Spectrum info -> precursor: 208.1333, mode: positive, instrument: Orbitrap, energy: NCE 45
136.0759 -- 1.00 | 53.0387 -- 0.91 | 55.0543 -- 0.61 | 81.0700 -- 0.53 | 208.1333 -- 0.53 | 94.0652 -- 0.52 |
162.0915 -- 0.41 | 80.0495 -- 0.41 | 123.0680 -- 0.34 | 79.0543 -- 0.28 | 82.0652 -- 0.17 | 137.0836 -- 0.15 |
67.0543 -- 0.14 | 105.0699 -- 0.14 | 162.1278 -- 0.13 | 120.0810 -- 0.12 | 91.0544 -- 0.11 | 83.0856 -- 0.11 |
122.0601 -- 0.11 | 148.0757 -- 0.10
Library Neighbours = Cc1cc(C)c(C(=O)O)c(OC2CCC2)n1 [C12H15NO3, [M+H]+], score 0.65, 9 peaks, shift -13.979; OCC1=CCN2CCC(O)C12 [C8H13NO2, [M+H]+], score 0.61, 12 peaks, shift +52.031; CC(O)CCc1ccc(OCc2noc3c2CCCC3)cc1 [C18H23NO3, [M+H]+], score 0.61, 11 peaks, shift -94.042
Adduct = [M+H]+
Formula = C12H17NO2
Class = Organoheterocyclic compounds > Pyridines and derivatives > Hydropyridines
Name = Ciclopirox
Smiles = Cc1cc(C2CCCCC2)n(O)c(=O)c1
